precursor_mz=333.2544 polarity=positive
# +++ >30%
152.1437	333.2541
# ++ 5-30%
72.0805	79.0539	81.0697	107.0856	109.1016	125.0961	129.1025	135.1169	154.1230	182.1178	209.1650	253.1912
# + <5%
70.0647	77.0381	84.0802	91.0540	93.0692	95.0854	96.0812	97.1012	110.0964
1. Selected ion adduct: [M+H-H2O]+
2. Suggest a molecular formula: C20H34N2O3
3. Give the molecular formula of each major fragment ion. 182.1178 C10H16NO2+; 152.1437 C10H18N+; 125.0961 C8H13O+; 107.0856 C8H11+; 79.0539 C6H7+
4. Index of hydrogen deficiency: 5
5. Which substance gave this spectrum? 3-cyclopentyl-N-(2-{7,7-dimethyl-6-oxa-9-azaspiro[4.5]decan-9-yl}-2-oxoethyl)propanamide
6. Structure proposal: CC1(C)CN(C(=O)CNC(=O)CCC2CCCC2)CC2(CCCC2)O1
7. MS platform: Bruker timsTOF Pro 2
8. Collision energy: stepped 20/40/60 eV
9. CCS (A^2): 188.6
